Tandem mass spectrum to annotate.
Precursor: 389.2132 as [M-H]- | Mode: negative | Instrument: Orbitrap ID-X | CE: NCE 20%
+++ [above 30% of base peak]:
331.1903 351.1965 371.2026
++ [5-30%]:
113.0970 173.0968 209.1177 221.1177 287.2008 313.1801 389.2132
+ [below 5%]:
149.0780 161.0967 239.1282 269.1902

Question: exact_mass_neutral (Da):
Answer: 390.2218
Question: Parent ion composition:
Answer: C20H31F2O5-
Question: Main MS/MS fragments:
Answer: 371.2026 C20H29F2O4-, 351.1965 C20H28FO4-, 331.1903 C20H27O4-, 221.1177 C13H17O3-, 209.1177 C12H17O3-
Question: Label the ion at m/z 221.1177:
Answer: C13H17O3-
Question: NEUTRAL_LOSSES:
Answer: H2O (water) to 371.2026
Question: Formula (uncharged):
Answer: C20H32F2O5
Question: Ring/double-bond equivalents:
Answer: 4
Question: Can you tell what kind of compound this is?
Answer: Fatty Acyls / Eicosanoids
Question: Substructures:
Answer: carboxylic acid; ketone; alcohol
Question: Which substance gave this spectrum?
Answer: Prostan-1-oic acid, 16,16-difluoro-11-hydroxy-9,15-dioxo-, (11alpha)-
Question: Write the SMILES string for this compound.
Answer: CCCCC(F)(F)C(=O)CCC1C(O)CC(=O)C1CCCCCCC(=O)O
